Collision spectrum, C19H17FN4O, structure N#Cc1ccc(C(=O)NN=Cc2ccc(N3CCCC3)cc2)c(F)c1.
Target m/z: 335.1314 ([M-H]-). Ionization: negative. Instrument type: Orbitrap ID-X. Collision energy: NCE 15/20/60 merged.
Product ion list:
m/z            INTENSITY (%)
91.0293        19
100.0183       27
108.0557       14
120.0245       14
285.0759       18
315.1230       100
